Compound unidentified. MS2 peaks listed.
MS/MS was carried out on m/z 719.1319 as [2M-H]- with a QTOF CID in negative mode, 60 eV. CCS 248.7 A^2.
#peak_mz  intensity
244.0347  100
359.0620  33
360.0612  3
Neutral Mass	360.0692
Fragments	359.0620 C16H12FN4O3S-, 244.0347 C12H7FN3S-
Formula	C16H13FN4O3S
Groups	carboxylic acid; amide; benzene ring; thiophene; aryl fluoride
Smiles	OC(=O)CCNC(=O)c1nc(-c2cccs2)n(-c2ccc(F)cc2)n1
Name	3-{[1-(4-fluorophenyl)-5-(thiophen-2-yl)-1H-1,2,4-triazol-3-yl]formamido}propanoic acid
